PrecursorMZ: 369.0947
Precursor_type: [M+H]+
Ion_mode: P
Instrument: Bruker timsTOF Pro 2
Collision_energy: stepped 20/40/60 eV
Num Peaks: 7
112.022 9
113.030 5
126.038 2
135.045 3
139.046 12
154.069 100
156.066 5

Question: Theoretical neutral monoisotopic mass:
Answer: 368.0864
Question: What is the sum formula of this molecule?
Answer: C16H20N2O4S2
Question: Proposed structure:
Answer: CCC(C)(NS(=O)(=O)Cc1cccc(C(=O)O)c1)c1nc(C)cs1
